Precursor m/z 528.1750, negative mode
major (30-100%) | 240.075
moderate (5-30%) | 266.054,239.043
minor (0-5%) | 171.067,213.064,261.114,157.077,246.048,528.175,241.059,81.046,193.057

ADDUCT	[M-H]-
CANDIDATE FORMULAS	C28H22F3N7O (-2.9 ppm), C20H32FNO14 (+3.0 ppm), C18H28N9O8P (+4.6 ppm); 211 CHNOPSFCl formulas within 5 ppm
FORMULA	C28H22F3N7O
CLASS	Benzene and substituted derivatives / Anilides
GROUPS	amide, aniline nitrogen, benzene ring, pyridine, imidazole, pyrimidine, trifluoromethyl
SMILES	Cc1cn(-c2cc(NC(=O)c3ccc(C)c(Nc4nccc(-c5cccnc5)n4)c3)cc(C(F)(F)F)c2)cn1
NAME	Nilotinib
INSTRUMENT	Orbitrap ID-X
COLLISION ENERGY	NCE 60
